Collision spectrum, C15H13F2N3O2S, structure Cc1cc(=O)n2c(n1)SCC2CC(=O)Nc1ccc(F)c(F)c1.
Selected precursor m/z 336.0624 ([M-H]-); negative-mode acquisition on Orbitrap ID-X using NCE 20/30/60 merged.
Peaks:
236.064	999
181.043	39	C8H9N2OS-
153.026	749
141.012	267	C5H5N2OS-
57.975	252
